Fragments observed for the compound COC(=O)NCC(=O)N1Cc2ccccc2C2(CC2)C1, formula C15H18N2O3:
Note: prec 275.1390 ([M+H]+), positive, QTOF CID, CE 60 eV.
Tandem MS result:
strong (>30%): 128.0624 [C10H8+]
medium (5-30%): 158.0965 [C11H12N+] 143.0731 [C10H9N+] 130.0655 [C9H8N+] 127.0547 [C10H7+] 115.0546 [C9H7+] 91.0544 [C7H7+]
CCS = 162.7
